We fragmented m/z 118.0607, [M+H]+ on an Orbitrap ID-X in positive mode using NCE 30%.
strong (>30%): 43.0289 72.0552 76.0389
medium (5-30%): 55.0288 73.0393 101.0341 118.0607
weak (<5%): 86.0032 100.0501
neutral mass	117.0538
precursor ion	C3H8N3O2+
fragments	101.0341 C3H5N2O2+, 73.0393 C2H5N2O+, 72.0552 C2H6N3+, 55.0288 C2H3N2+, 43.0289 CH3N2+
neutral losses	H3N (ammonia) to 101.0341; CH2O2 (formic acid (or H2O + CO)) to 72.0552; C2H5NO2 (glycine) to 43.0289
formula	C3H7N3O2
rdbe	2
class	Organic acids and derivatives / Carboxylic acids and derivatives
np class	Amino acids and Peptides / Small peptides / Aminoacids
groups	carboxylic acid; guanidine
name	glycocyamine
smiles	N(CC(=O)O)=C(N)N
